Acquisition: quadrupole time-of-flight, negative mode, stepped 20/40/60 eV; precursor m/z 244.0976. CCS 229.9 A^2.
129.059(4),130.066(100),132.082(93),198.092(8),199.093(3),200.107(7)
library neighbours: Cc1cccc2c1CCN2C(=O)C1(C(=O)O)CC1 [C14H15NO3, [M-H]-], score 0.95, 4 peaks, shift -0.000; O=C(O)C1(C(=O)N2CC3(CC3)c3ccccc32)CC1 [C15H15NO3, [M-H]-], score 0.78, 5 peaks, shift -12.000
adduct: [M-H]-
candidate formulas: C14H15NO3 (-1.3 ppm), C9H15F4NO2 (+4.0 ppm), C7H15N7OS (-4.1 ppm); 12 CHNOPSFCl formulas within 10 ppm
formula: C14H15NO3
neutral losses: CH2O2 (formic acid (or H2O + CO)) to 198.092
smiles: Cc1ccc2c(c1)N(C(=O)C1(C(=O)O)CC1)CC2
